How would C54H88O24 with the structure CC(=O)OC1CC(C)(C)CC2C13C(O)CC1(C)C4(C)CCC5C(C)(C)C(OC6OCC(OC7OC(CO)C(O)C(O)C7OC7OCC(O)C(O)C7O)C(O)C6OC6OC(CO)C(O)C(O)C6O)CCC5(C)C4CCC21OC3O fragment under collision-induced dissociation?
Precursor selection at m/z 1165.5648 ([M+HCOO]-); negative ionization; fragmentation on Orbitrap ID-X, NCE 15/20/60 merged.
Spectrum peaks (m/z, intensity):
30-100%: [71.0135; 85.0292; 101.0241; 113.0241]
5-30%: [59.0135; 73.0292; 83.0134; 89.0242; 95.0134]
